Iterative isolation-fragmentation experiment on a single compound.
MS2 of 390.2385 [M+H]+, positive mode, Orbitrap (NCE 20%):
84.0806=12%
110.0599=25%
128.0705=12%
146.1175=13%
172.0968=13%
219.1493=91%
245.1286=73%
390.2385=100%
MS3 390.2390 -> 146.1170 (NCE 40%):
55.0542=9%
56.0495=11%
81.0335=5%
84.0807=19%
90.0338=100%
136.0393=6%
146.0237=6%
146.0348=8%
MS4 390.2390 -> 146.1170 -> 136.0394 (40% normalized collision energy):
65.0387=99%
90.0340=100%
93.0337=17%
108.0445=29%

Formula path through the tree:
C21H32N3O4+ -(C14H16N2O2)-> C7H16NO2+
formula	C21H31N3O4
smiles	O=C(Nc1ccc(C(=O)N2CCCCCC2)cc1)N1CCC(OCCO)CC1
